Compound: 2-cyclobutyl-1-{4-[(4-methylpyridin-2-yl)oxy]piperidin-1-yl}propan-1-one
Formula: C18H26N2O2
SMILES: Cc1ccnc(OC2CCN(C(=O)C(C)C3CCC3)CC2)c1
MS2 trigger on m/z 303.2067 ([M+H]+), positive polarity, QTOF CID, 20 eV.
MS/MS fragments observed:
# m/z,Abundance,label
194.1546,100,C12H20NO+
84.0818,99,C5H10N+
110.0611,34,C6H8NO+
303.2074,17,C18H27N2O2+
220.1341,6,
83.0867,6,C6H11+
111.0814,2,C7H11O+
